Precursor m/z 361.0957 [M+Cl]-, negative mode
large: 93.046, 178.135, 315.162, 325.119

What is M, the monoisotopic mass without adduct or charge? 326.1267. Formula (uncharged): C18H18N2O4. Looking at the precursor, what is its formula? C18H18ClN2O4-. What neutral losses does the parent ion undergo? ClH (hydrogen chloride) to 325.119. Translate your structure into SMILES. CC(=O)Nc1ccc(C(=O)NCCc2ccc(C(=O)O)cc2)cc1. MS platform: Orbitrap ID-X, MSn scans merged into one pseudo-MS2. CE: stepped or merged NCE 15/20/40/60.
